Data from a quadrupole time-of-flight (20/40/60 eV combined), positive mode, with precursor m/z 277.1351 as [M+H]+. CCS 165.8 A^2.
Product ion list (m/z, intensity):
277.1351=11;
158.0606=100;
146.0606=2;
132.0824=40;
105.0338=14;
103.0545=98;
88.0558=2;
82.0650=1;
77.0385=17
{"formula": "C15H17FN2O2", "smiles": "OCC1CC(F)CN1Cc1ncc(-c2ccccc2)o1", "name": "[(2S,4S)-4-fluoro-1-[(5-phenyl-1,3-oxazol-2-yl)methyl]pyrrolidin-2-yl]methanol"}
